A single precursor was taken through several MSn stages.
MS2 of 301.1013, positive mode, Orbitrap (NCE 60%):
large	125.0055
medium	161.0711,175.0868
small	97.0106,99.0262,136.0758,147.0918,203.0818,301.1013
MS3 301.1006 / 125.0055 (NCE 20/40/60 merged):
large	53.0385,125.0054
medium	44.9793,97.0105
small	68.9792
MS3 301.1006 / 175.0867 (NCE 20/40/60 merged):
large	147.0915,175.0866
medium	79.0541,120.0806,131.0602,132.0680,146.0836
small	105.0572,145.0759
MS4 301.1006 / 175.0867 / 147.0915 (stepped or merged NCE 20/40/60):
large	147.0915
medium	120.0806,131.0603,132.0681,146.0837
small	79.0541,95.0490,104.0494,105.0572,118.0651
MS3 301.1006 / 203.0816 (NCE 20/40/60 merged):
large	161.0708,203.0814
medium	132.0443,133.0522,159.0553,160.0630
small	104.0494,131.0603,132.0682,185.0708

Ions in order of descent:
C16H17N2O2S+, minus C10H12N2O gives C6H5OS+
C16H17N2O2S+, minus C6H6OS gives C10H11N2O+, minus CO gives C9H11N2+
C16H17N2O2S+, minus C5H6S gives C11H11N2O2+
{"adduct": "[M+H]+", "formula": "C16H16N2O2S", "smiles": "Cc1ccsc1C(=O)Nc1ccc2c(c1)CCC(=O)N2C"}
